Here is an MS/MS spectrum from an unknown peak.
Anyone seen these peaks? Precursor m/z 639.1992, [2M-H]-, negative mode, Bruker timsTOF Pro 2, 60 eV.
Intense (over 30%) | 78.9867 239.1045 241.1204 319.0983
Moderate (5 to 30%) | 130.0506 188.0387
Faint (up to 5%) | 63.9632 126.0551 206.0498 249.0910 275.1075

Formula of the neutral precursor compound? C12H20N2O6S
Can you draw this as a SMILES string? CS(=O)(=O)N1CCCCC1C(=O)N1CCOC(C(=O)O)C1
